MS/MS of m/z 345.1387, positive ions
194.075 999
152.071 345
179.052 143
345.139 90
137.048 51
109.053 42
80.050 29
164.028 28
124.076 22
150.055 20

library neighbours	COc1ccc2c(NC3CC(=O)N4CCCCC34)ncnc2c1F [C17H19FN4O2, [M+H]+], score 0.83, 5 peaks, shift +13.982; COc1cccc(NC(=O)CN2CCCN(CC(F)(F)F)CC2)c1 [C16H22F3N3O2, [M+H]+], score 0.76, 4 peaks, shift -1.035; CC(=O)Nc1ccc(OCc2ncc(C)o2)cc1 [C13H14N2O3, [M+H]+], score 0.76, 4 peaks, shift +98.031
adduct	[M+H]+
formula	C17H20N4O2S
smiles	CCc1cc2c(N(C)Cc3c[nH]c(C)c(OC)c3=O)ncnc2s1
instrument	Bruker timsTOF Pro 2
collision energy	20/40/60 eV combined
ccs	181.2
